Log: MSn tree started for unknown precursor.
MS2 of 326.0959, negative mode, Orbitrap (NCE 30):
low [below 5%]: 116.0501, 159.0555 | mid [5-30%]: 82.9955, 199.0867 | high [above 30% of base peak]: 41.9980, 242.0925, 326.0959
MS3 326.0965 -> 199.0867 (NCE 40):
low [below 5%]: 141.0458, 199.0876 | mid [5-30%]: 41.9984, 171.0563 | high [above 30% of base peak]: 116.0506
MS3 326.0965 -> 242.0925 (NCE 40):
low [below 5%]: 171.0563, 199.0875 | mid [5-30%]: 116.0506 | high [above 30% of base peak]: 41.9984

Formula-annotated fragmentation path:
C17H16N3O2S- -(C5H5NOS)-> C12H11N2O-
C17H16N3O2S- -(C4H4S)-> C13H12N3O2-
adduct	[M-H]-
formula	C17H17N3O2S
class	Organoheterocyclic compounds > Indoles and derivatives > Indolecarboxylic acids and derivatives
smiles	O=C(NCCCNC(=O)c1cccs1)c1cc2ccccc2[nH]1
name	N-{3-[(thiophen-2-ylcarbonyl)amino]propyl}-1H-indole-2-carboxamide
